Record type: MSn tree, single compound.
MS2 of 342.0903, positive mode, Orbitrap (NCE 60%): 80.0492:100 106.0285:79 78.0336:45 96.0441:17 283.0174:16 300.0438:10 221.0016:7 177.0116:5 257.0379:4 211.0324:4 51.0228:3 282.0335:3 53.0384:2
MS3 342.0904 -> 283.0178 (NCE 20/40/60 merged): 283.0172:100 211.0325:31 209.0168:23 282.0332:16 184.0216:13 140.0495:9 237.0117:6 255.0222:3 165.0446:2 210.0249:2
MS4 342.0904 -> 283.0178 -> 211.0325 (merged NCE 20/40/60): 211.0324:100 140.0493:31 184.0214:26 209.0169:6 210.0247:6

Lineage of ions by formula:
C17H16N3O3S+ -(C3H9N)-> C14H7N2O3S+
1. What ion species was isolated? [M+H]+
2. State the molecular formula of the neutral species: C17H15N3O3S
3. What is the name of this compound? isopropyl 2-[(3-pyridinylcarbonyl)amino]-1,3-benzothiazole-6-carboxylate
4. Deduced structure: CC(C)OC(=O)c1ccc2nc(NC(=O)c3cccnc3)sc2c1
